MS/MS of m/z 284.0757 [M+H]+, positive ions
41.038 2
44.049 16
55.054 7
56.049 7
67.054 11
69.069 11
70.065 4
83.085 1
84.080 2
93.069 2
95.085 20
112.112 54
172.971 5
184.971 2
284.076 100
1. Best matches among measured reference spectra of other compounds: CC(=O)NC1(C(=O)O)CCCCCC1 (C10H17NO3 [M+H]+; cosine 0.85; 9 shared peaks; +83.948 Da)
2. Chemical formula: C12H18BrN3
3. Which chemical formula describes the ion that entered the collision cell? C12H19BrN3+
4. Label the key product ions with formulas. 112.112 C7H14N+; 95.085 C7H11+; 44.049 C2H6N+
5. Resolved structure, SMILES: CC1CCC(CNc2ccc(Br)cn2)NC1
6. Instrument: Orbitrap ID-X
7. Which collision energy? merged NCE 20/45/60
